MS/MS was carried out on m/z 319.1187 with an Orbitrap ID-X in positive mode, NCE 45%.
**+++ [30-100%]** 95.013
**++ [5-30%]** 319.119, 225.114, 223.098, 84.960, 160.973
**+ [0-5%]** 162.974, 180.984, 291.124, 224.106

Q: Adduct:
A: [M+H]+
Q: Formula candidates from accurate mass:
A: C12H21F3O4S (+0.5 ppm), C18H14N4O2 (-0.8 ppm), C10H18N6O4S (+1.3 ppm), C10H16ClFN8O (-1.7 ppm), C15H23FO2S2 (-2.9 ppm); 33 CHNOPSFCl formulas within 5 ppm
Q: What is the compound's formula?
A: C18H14N4O2
Q: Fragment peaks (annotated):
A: 225.114 C13H13N4+, 223.098 C13H11N4+, 95.013 C5H3O2+
Q: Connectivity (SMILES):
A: N#Cc1cccc(-c2cn3c(n2)N(C(=O)c2ccoc2)CCC3)c1
Q: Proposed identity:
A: 3-[8-(FURAN-3-CARBONYL)-5H,6H,7H,8H-IMIDAZO[1,2-A]PYRIMIDIN-2-YL]BENZONITRILE
